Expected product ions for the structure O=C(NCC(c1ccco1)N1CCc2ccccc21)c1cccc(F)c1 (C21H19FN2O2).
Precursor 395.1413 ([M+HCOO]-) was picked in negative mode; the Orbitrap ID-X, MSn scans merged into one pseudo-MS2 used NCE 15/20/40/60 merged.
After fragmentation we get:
strong (>30%): 44.9976 79.0185 138.0360 349.1355
medium (5-30%): 41.9982 118.0659 198.0923 230.0620
weak (<5%): 116.0500 202.0670
